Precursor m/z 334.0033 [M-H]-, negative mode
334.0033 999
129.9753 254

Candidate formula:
C16H11Cl2NO3
Which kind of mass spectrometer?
Orbitrap ID-X
Energy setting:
NCE 20%
